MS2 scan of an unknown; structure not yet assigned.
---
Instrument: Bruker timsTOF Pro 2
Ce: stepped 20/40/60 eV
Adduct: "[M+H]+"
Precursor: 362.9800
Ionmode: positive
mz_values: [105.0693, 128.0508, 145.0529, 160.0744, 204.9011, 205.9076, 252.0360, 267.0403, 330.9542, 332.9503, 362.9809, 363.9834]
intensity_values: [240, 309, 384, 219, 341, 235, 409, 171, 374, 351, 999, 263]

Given [M+H]+, one obtains M = 362.9800 - 1.0073 = 361.9727 Da.
Elemental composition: C15H11BrN2O2S, +0.7 ppm, RDBE 11.
Taking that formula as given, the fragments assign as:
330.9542 C14H8BrN2OS+, loss of methanol (CH4O)
252.0360 C14H8N2OS+, loss of CH4BrO
105.0693 C8H9+, loss of C7H3BrN2O2S
Cleavage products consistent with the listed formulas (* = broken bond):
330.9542 *c1ccccc1C=Cc1nc2sc(Br)cc2c(=O)[nH]1
252.0360 *c1cc2c(=O)[nH]c(C=Cc3ccccc3*)nc2s1
105.0693 *C=Cc1ccccc1*
The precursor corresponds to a C15H11BrN2O2S species with structure s1c(Br)cc2c(=O)[nH]c(C=Cc3ccccc3OC)nc12.
